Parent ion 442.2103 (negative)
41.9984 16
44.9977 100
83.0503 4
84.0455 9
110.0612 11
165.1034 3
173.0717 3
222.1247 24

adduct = [M+HCOO]-
formula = C21H27N5O3
fragments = 222.1247 C11H16N3O2-; 173.0717 C10H9N2O-; 165.1034 C9H13N2O-; 110.0612 C6H8NO-; 84.0455 C4H6NO-; 83.0503 C5H7O-; 41.9984 CNO-
diagnostic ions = 41.9984 = cyanate
groups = amide; urea; benzene ring; piperidine
smiles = CC(CNC(=O)N1CCC(NC(=O)C2CC2)CC1)c1nc(-c2ccccc2)no1
name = 4-cyclopropaneamido-N-[2-(3-phenyl-1,2,4-oxadiazol-5-yl)propyl]piperidine-1-carboxamide
instrument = Orbitrap ID-X, MSn scans merged into one pseudo-MS2
collision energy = merged NCE 15/20/40/60
